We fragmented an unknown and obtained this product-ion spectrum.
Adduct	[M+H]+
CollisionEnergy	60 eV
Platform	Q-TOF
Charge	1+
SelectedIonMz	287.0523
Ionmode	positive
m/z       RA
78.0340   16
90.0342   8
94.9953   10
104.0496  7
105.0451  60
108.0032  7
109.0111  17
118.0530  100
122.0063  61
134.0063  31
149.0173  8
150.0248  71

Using [M+H]+, the arithmetic 287.0523 - 1.0073 gives 286.0450 Da for M.
Formula: C11H14N2O3S2, +1.5 ppm, RDBE 6 (one of 53 candidates at 10 ppm).
My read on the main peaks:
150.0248 C7H6N2S+, loss of C4H9O3S
149.0173 C7H5N2S+, loss of C4H10O3S
134.0063 C7H4NS+, loss of C4H11NO3S
Substructure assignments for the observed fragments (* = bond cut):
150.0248 *Nc1nsc2ccccc12
149.0173 *Nc1nsc2ccccc12
134.0063 *c1nsc2ccccc12
Output: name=N-(1,2-benzothiazol-3-yl)-2-methoxypropane-1-sulfonamide; formula=C11H14N2O3S2; smiles=c1ccc2snc(NS(=O)(=O)CC(C)OC)c2c1
